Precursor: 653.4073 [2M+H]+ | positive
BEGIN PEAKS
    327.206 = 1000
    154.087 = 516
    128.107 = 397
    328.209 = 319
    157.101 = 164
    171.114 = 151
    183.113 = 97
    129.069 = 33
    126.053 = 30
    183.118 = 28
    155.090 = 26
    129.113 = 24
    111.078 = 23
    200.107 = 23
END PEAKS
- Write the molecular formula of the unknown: C20H26N2O2
- Give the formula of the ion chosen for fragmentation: C40H53N4O4+
- Structure, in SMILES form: O=C(NCC1CC12CCc1ccccc12)N1CCC2(CCOC2)C1
- Instrument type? Bruker timsTOF Pro 2
- CE: 40 eV
- Collision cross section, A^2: 260.2
